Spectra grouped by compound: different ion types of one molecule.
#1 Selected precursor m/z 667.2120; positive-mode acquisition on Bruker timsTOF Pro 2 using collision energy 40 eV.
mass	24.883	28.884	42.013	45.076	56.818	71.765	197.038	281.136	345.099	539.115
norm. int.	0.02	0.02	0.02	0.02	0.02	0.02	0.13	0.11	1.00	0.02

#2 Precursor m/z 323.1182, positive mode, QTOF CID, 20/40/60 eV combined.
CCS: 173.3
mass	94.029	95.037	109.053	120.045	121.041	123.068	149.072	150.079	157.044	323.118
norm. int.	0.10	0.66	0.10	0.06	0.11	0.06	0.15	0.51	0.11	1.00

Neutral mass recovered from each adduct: 322.1114 from 667.2120 as [2M+Na]+, 322.1109 from 323.1182 as [M+H]+.
Question: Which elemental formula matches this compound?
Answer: C14H18N4O3S
Question: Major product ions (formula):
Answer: from the [2M+Na]+ precursor, 345.099 C14H18N4NaO3S+; 197.038 C8H9N2O2S+
Question: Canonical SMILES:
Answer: CC1CN(S(=O)(=O)c2cn(C(C)C)cn2)c2cccnc2O1
Question: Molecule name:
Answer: 4-({3-methyl-1H,2H,3H-pyrido[2,3-b][1,4]oxazin-1-yl}sulfonyl)-1-(propan-2-yl)-1H-imidazole
